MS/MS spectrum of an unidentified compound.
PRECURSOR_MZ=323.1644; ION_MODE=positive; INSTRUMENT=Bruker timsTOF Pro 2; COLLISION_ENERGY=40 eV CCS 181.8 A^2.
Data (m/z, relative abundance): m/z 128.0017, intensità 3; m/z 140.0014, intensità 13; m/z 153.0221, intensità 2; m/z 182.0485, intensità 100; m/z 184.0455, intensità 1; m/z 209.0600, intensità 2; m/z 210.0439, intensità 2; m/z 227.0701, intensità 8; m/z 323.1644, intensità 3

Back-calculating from [M+H]+, 323.1644 - 1.0073 yields a neutral mass of 322.1571 Da.
Formula: C16H23ClN4O, +3.4 ppm, RDBE 7 (one of 38 candidates at 10 ppm).
How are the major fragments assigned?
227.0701 C9H12ClN4O+, loss of C7H12
182.0485 C8H9ClN3+, loss of C8H15NO
140.0014 C5H3ClN3+, loss of C11H21NO
For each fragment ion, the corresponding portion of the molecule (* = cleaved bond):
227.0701 *NC(=O)c1nc(N2CCCC2)ncc1Cl
182.0485 *c1nc(N2CCCC2)ncc1Cl
Confirmed: CC1(C)CC(CNC(=O)c2nc(N3CCCC3)ncc2Cl)C1 (C16H23ClN4O).
